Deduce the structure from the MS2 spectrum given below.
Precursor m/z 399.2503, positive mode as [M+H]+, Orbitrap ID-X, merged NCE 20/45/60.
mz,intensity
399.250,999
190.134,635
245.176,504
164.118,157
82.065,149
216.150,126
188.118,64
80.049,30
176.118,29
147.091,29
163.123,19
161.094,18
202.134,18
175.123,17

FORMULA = C21H30N6O2
SMILES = c1(CN2CCN(c3nc(C4CC4)nc(C)c3C)CC2)nnc(C2CCOCC2)o1
NAME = 2-cyclopropyl-4,5-dimethyl-6-(4-{[5-(oxan-4-yl)-1,3,4-oxadiazol-2-yl]methyl}piperazin-1-yl)pyrimidine
